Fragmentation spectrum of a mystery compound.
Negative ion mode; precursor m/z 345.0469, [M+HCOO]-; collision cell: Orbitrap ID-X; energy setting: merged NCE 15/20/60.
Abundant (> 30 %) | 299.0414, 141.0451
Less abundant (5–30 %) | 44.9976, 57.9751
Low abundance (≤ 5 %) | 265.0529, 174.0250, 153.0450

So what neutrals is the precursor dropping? CH2O2 (formic acid from the adduct) to 299.0414
Molecular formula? C16H13ClN2S
Structure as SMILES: NC(=S)c1cn(Cc2ccc(Cl)cc2)c2ccccc12
